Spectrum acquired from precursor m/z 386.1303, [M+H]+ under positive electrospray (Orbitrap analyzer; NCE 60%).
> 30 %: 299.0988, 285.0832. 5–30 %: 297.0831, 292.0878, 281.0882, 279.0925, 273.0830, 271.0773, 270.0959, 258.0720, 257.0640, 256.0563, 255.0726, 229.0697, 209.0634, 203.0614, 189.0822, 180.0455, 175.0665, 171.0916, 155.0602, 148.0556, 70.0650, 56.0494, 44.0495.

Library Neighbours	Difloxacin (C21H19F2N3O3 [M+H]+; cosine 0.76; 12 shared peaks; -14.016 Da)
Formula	C20H17F2N3O3
Fragments	299.0988 C17H13F2N2O+; 285.0832 C16H11F2N2O+; 281.0882 C17H11F2N2+; 279.0925 C17H12FN2O+; 270.0959 C16H12F2N2+; 256.0563 C15H8F2NO+; 70.0650 C4H8N+; 44.0495 C2H6N+
Smiles	O=C(O)c1cn(-c2ccc(F)cc2)c2cc(N3CCNCC3)c(F)cc2c1=O
Name	Sarafloxacin
